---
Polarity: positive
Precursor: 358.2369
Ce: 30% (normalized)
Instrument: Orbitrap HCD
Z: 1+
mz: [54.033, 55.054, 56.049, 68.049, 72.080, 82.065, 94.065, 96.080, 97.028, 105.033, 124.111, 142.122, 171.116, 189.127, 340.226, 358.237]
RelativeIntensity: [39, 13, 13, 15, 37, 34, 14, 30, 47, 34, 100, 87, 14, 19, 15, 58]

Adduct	[M+H]+
Formula	C22H31NO3
Fragments	142.122 C8H16NO+; 124.111 C8H14N+; 105.033 C7H5O+; 97.028 C5H5O2+; 96.080 C6H10N+; 82.065 C5H8N+; 72.080 C4H10N+; 54.033 C3H4N+
Rdbe	8
Smiles	CCN(CC)CC#CCOC(=O)C(O)(c1ccccc1)C1CCCCC1
Name	oxybutynin
